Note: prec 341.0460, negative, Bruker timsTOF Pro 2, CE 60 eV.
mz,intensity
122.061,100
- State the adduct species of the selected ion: [M-H]-
- Formula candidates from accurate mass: C15H16Cl2N2O3 (-1.5 ppm), C15H19O3PS2 (+5.7 ppm), C9H16FN4O5PS (-8.9 ppm), C15H16Cl2F4 (-9.5 ppm); 128 CHNOPSFCl formulas within 10 ppm
- What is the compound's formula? C15H16Cl2N2O3
- What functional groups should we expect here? carboxylic acid; lactam; tertiary amine; benzene ring; pyrrolidine; aryl chloride
- Deduced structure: O=C(O)C1CCN(C2CCN(c3ccc(Cl)cc3Cl)C2=O)C1
